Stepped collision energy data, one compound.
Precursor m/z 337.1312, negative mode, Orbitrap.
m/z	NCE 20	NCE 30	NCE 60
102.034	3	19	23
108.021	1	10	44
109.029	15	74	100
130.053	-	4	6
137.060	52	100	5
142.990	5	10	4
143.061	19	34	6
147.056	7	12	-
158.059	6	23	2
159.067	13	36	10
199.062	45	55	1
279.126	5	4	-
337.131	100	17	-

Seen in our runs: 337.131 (C18H17N4O3-) tops the low-energy scan, 109.029 (C6H5O2-) tops the high-energy scan.
- By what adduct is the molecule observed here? [M-H]-
- Note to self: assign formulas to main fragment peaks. 199.062 C10H7N4O-, 159.067 C8H7N4-, 158.059 C8H6N4-, 147.056 C8H7N2O-, 143.061 C9H7N2-, 137.060 C8H9O2-, 109.029 C6H5O2-, 102.034 C7H4N-
- Neutral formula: C18H18N4O3
- Resolved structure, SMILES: C(C)Oc1ccccc1OCC(=O)NN=C1N=C(N)c2ccccc21
